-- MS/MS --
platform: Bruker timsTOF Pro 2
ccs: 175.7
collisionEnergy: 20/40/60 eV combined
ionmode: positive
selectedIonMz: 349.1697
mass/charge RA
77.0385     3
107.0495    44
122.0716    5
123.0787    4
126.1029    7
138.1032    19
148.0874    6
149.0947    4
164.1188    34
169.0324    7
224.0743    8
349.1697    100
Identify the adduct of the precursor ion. [M+H]+
Which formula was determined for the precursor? C17H25N4O2S+
Determine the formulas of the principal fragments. 224.0743 C11H14NO2S+; 164.1188 C9H14N3+; 138.1032 C7H12N3+
Determine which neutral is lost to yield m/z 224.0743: C6H11N3
Anything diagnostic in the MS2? 77.0385 = phenyl
Assigned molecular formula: C17H24N4O2S
In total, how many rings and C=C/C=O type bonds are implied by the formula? 8
Which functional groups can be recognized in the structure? secondary amine, benzene ring
Identity: N-[(4-methanesulfonylphenyl)methyl]-2-(propan-2-yl)-5H,6H,7H,8H-[1,2,4]triazolo[1,5-a]pyridin-6-amine
Best-matching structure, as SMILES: CC(C)c1nc2n(n1)CC(NCc1ccc(S(C)(=O)=O)cc1)CC2
